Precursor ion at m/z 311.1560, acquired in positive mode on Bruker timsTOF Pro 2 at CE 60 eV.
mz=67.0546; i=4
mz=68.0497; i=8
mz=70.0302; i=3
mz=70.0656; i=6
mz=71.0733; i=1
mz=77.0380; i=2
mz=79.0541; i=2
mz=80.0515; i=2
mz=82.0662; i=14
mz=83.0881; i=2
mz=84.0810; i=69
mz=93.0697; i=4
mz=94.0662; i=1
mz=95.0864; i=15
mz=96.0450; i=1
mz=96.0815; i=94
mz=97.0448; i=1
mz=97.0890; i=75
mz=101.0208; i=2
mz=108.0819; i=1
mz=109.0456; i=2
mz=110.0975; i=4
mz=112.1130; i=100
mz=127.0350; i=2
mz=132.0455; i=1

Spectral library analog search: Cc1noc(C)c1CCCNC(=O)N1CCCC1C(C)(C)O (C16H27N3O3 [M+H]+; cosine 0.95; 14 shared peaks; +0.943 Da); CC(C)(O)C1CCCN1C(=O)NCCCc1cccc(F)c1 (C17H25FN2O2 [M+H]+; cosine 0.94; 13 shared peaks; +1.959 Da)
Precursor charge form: [M+H-H2O]+
What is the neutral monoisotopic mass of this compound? 328.1598
Candidate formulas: C16H22F2N2O3 (-1.7 ppm), C19H21FN2O2 (+1.8 ppm), C9H19F3N8O2 (+3.0 ppm), C13H23F3N2O4 (-5.2 ppm); 41 CHNOPSFCl formulas within 10 ppm
From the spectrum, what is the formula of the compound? C16H22F2N2O3
Fragment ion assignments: 112.1130 C7H14N+, 97.0890 C6H11N+, 96.0815 C6H10N+, 95.0864 C7H11+, 84.0810 C5H10N+
Which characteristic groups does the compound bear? alcohol, urea, benzene ring, pyrrolidine, aryl fluoride
What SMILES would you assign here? CC(C)(O)C1CCCN1C(=O)NCCOc1ccc(F)cc1F
